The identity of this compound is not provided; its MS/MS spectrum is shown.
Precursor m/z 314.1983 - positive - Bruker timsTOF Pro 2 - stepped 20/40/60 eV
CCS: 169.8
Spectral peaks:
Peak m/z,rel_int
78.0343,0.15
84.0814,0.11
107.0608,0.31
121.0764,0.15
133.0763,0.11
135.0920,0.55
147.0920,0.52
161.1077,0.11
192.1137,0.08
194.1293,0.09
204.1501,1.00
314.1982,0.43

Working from [M+H]+: M = 314.1983 - 1.0073 = 313.1910 Da.
Entry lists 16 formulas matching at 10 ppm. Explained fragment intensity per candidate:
C14H24FN5O2 -1.2 ppm, 97%
C17H23N5O +2.4 ppm, 97%
C15H28N3O2P -2.8 ppm, 97%
Coverage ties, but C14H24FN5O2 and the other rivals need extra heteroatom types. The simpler C17H23N5O is right (+2.4 ppm; RDBE 9).
Peak-by-peak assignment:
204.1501 C12H18N3+, loss of C5H6N2O
147.0920 C9H11N2+, loss of C8H13N3O
135.0920 C8H11N2+, loss of C9H13N3O
121.0764 C7H9N2+, loss of C10H15N3O
107.0608 C6H7N2+, loss of C11H17N3O
Suggested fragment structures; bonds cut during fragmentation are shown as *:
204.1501 *C(C)N1CCCN(c2ccccn2)CC1
Assigned: 6-methyl-2-{1-[4-(pyridin-2-yl)-1,4-diazepan-1-yl]ethyl}pyrimidin-4-ol / C17H23N5O / Cc1cc(O)nc(C(C)N2CCCN(c3ccccn3)CC2)n1
Stereoisomers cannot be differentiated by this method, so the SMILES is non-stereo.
